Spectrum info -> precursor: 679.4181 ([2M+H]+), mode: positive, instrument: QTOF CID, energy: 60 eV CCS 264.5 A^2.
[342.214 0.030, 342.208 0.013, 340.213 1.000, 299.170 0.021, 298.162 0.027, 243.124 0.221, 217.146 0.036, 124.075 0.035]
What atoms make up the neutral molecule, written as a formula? C19H25N5O. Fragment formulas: 340.213 C19H26N5O+; 243.124 C13H15N4O+; 217.146 C12H17N4+. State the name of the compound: 2-[1-(4,6-dimethylpyrimidin-2-yl)-3-(propan-2-yl)-1H-pyrazole-4-carbonyl]-2-azabicyclo[2.2.1]heptane. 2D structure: Cc1cc(C)nc(-n2cc(C(=O)N3CC4CCC3C4)c(C(C)C)n2)n1.
